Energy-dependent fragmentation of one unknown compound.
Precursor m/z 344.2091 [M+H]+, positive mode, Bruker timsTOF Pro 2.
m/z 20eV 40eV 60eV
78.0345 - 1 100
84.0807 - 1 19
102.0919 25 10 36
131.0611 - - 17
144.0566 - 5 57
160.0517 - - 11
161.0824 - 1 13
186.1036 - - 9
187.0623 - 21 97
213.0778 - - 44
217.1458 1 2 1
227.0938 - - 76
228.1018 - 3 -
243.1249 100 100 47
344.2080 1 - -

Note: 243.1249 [C13H15N4O+] is the top peak at low CE, replaced by 78.0345 [C5H4N+] once the energy is high.
1. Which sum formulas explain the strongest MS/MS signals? 243.1249 C13H15N4O+; 227.0938 C12H11N4O+; 213.0778 C11H9N4O+; 187.0623 C9H7N4O+; 161.0824 C8H9N4+; 160.0517 C8H6N3O+; 144.0566 C8H6N3+; 102.0919 C5H12NO+
2. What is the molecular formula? C18H25N5O2
3. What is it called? N-[3-tert-butyl-1-(pyridin-2-yl)-1H-pyrazol-5-yl]-2-(hydroxymethyl)pyrrolidine-1-carboxamide
4. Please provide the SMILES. CC(C)(C)c1cc(NC(=O)N2CCCC2CO)n(-c2ccccn2)n1
